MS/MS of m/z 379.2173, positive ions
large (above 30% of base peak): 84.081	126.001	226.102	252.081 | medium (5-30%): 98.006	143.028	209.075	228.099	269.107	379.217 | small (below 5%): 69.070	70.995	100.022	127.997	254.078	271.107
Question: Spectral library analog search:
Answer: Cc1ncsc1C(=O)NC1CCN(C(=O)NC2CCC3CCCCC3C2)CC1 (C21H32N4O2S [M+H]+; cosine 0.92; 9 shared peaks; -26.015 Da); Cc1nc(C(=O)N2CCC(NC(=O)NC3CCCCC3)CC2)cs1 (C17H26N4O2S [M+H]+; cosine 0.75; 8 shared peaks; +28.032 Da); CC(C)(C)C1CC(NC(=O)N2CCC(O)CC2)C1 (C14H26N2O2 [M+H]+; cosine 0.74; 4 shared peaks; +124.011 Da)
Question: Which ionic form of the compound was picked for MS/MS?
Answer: [M+H]+
Question: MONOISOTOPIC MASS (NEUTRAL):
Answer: 378.2089
Question: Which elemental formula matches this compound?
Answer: C19H30N4O2S
Question: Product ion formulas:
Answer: 226.102 C10H16N3OS+, 209.075 C10H13N2OS+, 143.028 C5H7N2OS+, 126.001 C5H4NOS+, 98.006 C4H4NS+, 84.081 C5H10N+
Question: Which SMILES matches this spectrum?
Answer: Cc1ncsc1C(=O)NC1CCN(C(=O)NC2CCCCCCC2)CC1
Question: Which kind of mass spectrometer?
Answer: Bruker timsTOF Pro 2
Question: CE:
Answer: stepped 20/40/60 eV
Question: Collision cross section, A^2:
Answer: 194.9
